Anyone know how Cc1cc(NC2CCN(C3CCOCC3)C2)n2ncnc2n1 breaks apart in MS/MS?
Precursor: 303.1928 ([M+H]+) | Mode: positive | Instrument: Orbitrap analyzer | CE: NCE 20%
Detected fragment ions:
(106.0647; 60)
(110.0597; 117)
(154.1222; 61)
(169.1336; 21)
(194.1286; 31)
(195.0652; 28)
(219.1353; 24)
(303.1930; 1000)
